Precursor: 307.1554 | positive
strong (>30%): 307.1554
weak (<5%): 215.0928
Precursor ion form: [M+H]+. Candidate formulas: C18H18N4O (+0.2 ppm), C18H26S2 (+1.7 ppm), C15H27FOS2 (-2.0 ppm), C13H18F4N4 (+4.5 ppm), C17H22O5 (+4.6 ppm); 13 CHNOPSFCl formulas within 5 ppm. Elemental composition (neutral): C18H18N4O. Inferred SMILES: Cc1ccc(Cc2n[nH]c(N(C)c3ccccc3)nc2=O)cc1. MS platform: Orbitrap ID-X. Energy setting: NCE 20%.
